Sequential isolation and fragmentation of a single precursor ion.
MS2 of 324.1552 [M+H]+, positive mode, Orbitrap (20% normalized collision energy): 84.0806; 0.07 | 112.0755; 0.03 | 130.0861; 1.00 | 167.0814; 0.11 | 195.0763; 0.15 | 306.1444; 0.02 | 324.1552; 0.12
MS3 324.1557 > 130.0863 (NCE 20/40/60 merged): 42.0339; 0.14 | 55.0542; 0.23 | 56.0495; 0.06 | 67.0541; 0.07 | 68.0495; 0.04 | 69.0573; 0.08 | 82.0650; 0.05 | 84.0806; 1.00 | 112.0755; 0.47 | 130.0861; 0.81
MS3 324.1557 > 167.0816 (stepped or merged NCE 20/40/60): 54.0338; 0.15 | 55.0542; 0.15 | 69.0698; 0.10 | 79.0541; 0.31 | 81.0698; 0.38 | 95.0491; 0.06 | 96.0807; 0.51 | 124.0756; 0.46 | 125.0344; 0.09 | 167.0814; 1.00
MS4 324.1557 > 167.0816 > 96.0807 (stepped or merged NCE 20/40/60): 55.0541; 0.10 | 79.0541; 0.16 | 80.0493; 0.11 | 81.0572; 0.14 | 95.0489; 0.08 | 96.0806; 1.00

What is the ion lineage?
C15H22N3O5+ -(C9H10N2O3)-> C6H12NO2+
C15H22N3O5+ -(C7H11NO3)-> C8H11N2O2+ -(C2HNO2)-> C6H10N+
{"formula": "C15H21N3O5", "smiles": "CC1(C(=O)O)CCN(C(=O)C2CCC3(CC2)NC(=O)NC3=O)C1"}
